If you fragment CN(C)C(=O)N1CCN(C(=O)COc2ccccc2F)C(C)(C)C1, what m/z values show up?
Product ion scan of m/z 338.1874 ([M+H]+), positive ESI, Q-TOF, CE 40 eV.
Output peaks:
72.045	100
77.039	7
82.065	7
85.053	56
95.030	10
96.081	13
97.045	29
98.097	39
123.092	42
124.076	13
125.040	58
137.108	62
141.103	27
148.076	22
153.102	29
169.134	15
176.072	7
181.098	20
196.077	32
249.140	7
Ion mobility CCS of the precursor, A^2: 175.9
